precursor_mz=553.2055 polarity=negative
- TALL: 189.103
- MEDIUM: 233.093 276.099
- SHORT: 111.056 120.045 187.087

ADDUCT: [2M-H]-
FORMULA: C13H15N3O4
FRAGMENTS: 276.099 C13H14N3O4-, 233.093 C12H13N2O3-, 189.103 C11H13N2O-, 111.056 C5H7N2O-
GROUPS: carboxylic acid, amide, urea, benzene ring, pyrrolidine
SMILES: OC(=O)c1cccc(C(=O)NC2CCN(C(N)=O)C2)c1
INSTRUMENT: Bruker timsTOF Pro 2
COLLISION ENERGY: 60 eV
CCS: 229.7
